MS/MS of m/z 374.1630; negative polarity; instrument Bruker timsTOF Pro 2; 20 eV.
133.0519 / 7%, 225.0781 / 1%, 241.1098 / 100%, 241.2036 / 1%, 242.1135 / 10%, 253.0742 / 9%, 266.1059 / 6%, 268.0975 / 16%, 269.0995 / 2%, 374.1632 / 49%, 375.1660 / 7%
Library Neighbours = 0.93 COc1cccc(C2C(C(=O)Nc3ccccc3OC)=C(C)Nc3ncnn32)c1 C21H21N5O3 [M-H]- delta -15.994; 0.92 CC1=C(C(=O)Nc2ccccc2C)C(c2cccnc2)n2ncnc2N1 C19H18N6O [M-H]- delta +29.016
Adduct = [M-H]-
Neutral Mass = 375.1695
Formula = C21H21N5O2
Fragments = 268.0975 C14H12N4O2-; 266.1059 C14H12N5O-; 253.0742 C13H9N4O2-; 241.1098 C13H13N4O-; 133.0519 C6H5N4-
Smiles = COc1ccc(C2C(C(=O)Nc3ccccc3C)=C(C)Nc3ncnn32)cc1
